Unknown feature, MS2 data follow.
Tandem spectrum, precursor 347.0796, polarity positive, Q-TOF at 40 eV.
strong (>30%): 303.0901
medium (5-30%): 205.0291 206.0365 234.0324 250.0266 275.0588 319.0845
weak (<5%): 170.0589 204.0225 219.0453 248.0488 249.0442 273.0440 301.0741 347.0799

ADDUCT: [M+Na]+
FORMULA: C13H16N4O4S
SMILES: Cc1nc(S(=O)(=O)NCCc2cccc(C(=O)O)n2)cn1C
